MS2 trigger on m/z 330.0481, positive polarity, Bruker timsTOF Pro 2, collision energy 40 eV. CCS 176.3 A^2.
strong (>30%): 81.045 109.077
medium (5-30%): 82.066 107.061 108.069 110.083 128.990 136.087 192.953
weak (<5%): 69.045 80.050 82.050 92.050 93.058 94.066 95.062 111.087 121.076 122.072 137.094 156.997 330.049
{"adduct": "[M+H]+", "formula": "C13H13ClFN3O2S", "groups": "sulfonamide, benzene ring, pyrazole, aryl fluoride, aryl chloride", "smiles": "CC1CN(S(=O)(=O)c2cc(F)ccc2Cl)Cc2c[nH]nc21"}
